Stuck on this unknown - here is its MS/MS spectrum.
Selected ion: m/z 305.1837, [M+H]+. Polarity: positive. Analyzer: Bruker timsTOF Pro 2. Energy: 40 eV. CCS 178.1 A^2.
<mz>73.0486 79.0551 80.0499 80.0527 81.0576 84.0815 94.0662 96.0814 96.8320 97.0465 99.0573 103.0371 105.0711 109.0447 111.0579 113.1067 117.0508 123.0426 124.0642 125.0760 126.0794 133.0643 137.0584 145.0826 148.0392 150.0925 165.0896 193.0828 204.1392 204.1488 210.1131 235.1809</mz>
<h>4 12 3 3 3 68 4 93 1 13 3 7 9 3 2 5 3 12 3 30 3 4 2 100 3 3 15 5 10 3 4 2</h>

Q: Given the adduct [M+H]+, what is the neutral mass? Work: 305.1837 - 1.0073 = 304.1764 Da.
Neutral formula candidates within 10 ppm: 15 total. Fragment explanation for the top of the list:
C15H23F3N2O +0.6 ppm, 93%
C13H20N8O +1.4 ppm, 86%
C10H21FN8O2 -2.4 ppm, 89%
C10H24N8OS -9.7 ppm, 85%
Record: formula C15H23F3N2O; mass accuracy +0.6 ppm; RDBE 4; chosen by fragment support.
Explained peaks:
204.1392 C13H18NO+, loss of C2H6F3N
165.0896 C8H12F3+, loss of C7H12N2O
145.0826 C8H11F2+, loss of C7H13FN2O
125.0760 C8H10F+, loss of C7H14F2N2O
123.0426 C5H6F3+, loss of C10H18N2O
113.1067 C6H13N2+, loss of C9H11F3O
103.0371 C5H5F2+, loss of C10H19FN2O
96.0814 C6H10N+, loss of C9H14F3NO
84.0815 C5H10N+, loss of C10H14F3NO
These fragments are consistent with N-{1-aminospiro[2.3]hexan-5-yl}-2-[4-(trifluoromethyl)cyclohexyl]acetamide, C15H23F3N2O (NC1CC12CC(NC(=O)CC1CCC(C(F)(F)F)CC1)C2).
